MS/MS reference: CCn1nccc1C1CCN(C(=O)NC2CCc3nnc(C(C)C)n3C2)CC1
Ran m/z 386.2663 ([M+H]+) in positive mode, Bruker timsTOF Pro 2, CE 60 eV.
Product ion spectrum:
- Faint, up to 5%: 149.0970 148.0876 [C8H10N3+] 138.1033 [C7H12N3+] 124.0882 [C6H10N3+] 122.0715 [C6H8N3+] 109.0768 [C6H9N2+]
- Moderate, 5 to 30%: 192.1013 191.0937 [C9H11N4O+] 164.1192 [C9H14N3+] 135.0927 [C8H11N2+] 125.0952
- Intense, over 30%: 207.1252 [C10H15N4O+]
Collision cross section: 200.5
